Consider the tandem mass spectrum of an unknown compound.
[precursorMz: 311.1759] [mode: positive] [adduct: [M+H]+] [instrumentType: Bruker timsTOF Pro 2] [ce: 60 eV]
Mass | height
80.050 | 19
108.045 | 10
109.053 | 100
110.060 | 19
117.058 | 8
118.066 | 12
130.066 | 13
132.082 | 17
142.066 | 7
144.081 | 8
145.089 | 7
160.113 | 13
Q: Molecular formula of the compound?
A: C19H22N2O2
Q: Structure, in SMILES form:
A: Cn1ccc(C(=O)N2CCCC(C)(C)c3ccccc32)cc1=O
